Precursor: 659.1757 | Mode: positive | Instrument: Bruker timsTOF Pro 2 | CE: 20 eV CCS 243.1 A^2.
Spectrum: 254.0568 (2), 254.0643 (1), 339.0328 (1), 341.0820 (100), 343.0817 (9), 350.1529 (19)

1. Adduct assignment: [2M+Na]+
2. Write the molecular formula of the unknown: C17H18O4S
3. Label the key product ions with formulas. 341.0820 C17H18NaO4S+
4. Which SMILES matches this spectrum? Cc1ccccc1CS(=O)(=O)Cc1cccc2c1OCCO2
5. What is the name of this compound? 5-{[(2-methylphenyl)methanesulfonyl]methyl}-2,3-dihydro-1,4-benzodioxine
